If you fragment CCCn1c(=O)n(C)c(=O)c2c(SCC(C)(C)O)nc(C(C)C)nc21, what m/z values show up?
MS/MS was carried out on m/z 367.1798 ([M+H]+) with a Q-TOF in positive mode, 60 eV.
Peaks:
big peaks (> 30 %): 194.0388 / 220.0177 / 222.0337 / 224.0513 / 237.0446 / 251.0603 / 253.0720. mid-size peaks (5–30 %): 126.9963 / 152.9758 / 166.0075 / 209.0500.
